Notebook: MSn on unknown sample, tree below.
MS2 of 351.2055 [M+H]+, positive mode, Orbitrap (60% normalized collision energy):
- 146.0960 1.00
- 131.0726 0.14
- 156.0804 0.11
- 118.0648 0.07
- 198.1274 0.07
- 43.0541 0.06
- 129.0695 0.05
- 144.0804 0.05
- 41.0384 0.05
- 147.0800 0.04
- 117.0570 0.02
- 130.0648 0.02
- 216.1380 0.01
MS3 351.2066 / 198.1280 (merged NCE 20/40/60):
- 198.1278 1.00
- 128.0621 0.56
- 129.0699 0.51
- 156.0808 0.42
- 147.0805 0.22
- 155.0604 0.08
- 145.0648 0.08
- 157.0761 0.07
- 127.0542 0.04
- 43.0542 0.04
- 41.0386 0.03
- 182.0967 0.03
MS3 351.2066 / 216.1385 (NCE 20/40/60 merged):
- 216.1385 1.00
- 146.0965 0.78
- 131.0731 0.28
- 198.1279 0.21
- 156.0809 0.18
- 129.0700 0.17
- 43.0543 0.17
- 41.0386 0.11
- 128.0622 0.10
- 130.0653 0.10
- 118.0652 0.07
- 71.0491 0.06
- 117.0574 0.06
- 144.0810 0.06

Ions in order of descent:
C22H27N2O2+, minus C8H11NO2 gives C14H16N+
C22H27N2O2+, minus C8H9NO gives C14H18NO+
Q: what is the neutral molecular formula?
C22H26N2O2
Inferred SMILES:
CC(=O)N(c1ccccc1)C1CC(C)N(C(=O)C(C)C)c2ccccc21
